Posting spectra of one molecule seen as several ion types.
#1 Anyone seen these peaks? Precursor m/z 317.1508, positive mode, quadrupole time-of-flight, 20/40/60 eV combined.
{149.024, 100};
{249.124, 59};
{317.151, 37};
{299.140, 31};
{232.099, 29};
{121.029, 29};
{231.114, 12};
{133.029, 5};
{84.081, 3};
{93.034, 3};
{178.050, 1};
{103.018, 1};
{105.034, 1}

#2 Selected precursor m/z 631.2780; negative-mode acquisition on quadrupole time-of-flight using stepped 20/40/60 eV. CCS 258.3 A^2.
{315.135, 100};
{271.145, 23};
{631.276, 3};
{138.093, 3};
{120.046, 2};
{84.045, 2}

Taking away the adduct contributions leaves 316.1435 from 317.1508 as [M+H]+, 316.1426 from 631.2780 as [2M-H]-.
- Which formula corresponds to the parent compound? C17H20N2O4
- Can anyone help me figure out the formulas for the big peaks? from the [2M-H]- precursor, 315.135 C17H19N2O4-; 271.145 C16H19N2O2-
- What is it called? 3-(4-cyclopropaneamidopiperidine-1-carbonyl)benzoic acid
- SMILES: O=C(O)c1cccc(C(=O)N2CCC(NC(=O)C3CC3)CC2)c1
